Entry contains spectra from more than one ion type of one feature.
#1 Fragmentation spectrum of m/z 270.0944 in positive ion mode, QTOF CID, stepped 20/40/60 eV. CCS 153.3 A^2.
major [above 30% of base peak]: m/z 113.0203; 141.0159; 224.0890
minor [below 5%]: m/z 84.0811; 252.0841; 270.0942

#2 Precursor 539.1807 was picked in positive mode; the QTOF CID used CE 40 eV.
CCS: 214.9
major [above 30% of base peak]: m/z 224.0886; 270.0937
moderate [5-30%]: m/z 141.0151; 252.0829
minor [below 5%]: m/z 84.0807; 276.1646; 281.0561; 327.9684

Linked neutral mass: 269.0871 from 270.0944 as [M+H]+; 269.0867 from 539.1807 as [2M+H]+
Question: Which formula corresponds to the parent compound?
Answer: C13H13F2NO3
Question: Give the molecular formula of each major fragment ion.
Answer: from the [M+H]+ precursor, 224.0890 C12H12F2NO+; 141.0159 C7H3F2O+; 113.0203 C6H3F2+; 84.0811 C5H10N+
Question: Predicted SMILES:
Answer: C(=O)(c1cc(F)ccc1F)N1CCCCC1C(=O)O
